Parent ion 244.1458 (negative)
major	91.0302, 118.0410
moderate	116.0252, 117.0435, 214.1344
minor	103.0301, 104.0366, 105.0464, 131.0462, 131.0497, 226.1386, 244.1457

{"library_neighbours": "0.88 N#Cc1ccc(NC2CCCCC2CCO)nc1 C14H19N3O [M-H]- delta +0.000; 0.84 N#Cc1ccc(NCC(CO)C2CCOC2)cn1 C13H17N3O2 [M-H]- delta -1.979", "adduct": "[M-H]-", "formula": "C14H19N3O", "fragments": "214.1344 C13H16N3-, 118.0410 C6H4N3-, 116.0252 C6H2N3-, 105.0464 C6H5N2-, 91.0302 C5H3N2-", "groups": "nitrile, pyridine", "smiles": "N#Cc1ccc(NCCCC2CCCCO2)nc1", "instrument": "Bruker timsTOF Pro 2", "collision_energy": "40 eV", "ccs": "162.6"}
